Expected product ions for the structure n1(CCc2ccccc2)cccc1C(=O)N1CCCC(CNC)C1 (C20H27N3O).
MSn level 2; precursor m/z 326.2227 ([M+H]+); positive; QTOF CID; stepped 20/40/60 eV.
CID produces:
picco 96.0816 int. 7 = C6H10N+
picco 103.0548 int. 7 = C8H7+
picco 105.0706 int. 42 = C8H9+
picco 124.0765 int. 4 = C7H10NO+
picco 131.0503 int. 12
picco 155.1188 int. 25 = C8H15N2O+
picco 168.0817 int. 8 = C12H10N+
picco 170.0974 int. 13 = C12H12N+
picco 180.0817 int. 9 = C13H10N+
picco 198.0923 int. 100 = C13H12NO+
picco 295.1809 int. 6 = C19H23N2O+
picco 326.2231 int. 84 = C20H28N3O+
